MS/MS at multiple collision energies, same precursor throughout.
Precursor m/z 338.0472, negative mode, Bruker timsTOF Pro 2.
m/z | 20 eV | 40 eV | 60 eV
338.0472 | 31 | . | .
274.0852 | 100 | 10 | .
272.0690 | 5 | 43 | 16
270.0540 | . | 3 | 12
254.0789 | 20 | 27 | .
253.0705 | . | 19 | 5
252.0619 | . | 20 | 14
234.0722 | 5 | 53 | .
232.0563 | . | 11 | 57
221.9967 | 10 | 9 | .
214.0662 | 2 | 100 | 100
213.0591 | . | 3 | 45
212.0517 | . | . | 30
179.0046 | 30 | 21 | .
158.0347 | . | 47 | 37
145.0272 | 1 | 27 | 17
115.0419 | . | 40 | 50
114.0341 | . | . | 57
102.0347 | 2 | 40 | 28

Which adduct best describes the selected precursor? [M-H]-. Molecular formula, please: C16H12F3NO2S. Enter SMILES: N#Cc1cccc(CS(=O)(=O)Cc2cccc(C(F)(F)F)c2)c1. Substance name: 3-({[3-(trifluoromethyl)phenyl]methanesulfonyl}methyl)benzonitrile.
